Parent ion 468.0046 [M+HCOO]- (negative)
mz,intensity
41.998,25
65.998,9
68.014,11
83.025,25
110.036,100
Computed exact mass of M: 423.0057. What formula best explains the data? C17H12Cl3N5O2. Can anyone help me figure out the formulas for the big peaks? 110.036 C4H4N3O-, 41.998 CNO-. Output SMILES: c1(Cl)cc(Cn2nnc(C(N)=O)c2N)cc(Cl)c1C(=O)c1ccc(Cl)cc1. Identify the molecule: Carboxyamidotriazole. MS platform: Orbitrap ID-X. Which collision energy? 60% (normalized).
